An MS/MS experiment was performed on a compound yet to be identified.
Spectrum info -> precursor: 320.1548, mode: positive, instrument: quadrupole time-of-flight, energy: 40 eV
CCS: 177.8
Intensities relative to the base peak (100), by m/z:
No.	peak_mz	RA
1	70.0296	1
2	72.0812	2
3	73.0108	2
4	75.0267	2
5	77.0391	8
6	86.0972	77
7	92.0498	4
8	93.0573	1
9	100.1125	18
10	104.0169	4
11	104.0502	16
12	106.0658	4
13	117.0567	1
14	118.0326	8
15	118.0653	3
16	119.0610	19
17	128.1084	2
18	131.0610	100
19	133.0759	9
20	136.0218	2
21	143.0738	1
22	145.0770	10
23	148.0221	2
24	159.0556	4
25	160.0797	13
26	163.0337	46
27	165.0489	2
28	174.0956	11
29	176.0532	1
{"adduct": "[M+H]+", "precursor_ion": "C15H22N5OS+", "fragments": "174.0956 C8H16NOS+, 160.0797 C7H14NOS+, 118.0326 C4H8NOS+, 100.1125 C6H14N+, 86.0972 C5H12N+", "formula": "C15H21N5OS", "rdbe": "8", "name": "N-(2-methylpropyl)-2-{[(1-phenyl-1H-1,2,3,4-tetrazol-5-yl)methyl]sulfanyl}propanamide", "smiles": "CC(C)CNC(=O)C(C)SCc1nnnn1-c1ccccc1"}
